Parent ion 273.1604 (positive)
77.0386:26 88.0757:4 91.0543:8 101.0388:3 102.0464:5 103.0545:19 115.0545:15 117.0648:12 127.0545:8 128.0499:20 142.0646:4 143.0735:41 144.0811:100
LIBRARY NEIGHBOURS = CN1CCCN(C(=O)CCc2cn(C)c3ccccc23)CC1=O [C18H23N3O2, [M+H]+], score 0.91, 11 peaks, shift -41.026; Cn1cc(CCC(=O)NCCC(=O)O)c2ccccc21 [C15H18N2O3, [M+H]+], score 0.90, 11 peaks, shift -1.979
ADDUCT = [M+H]+
NEUTRAL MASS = 272.1525
FORMULA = C16H20N2O2
DIAGNOSTIC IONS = 77.0386 = phenyl
SMILES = Cn1cc(CCC(=O)N2CCOCC2)c2ccccc21
NAME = 3-(1-methyl-1H-indol-3-yl)-1-(morpholin-4-yl)propan-1-one
INSTRUMENT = Bruker timsTOF Pro 2
COLLISION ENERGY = 60 eV
CCS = 161.6
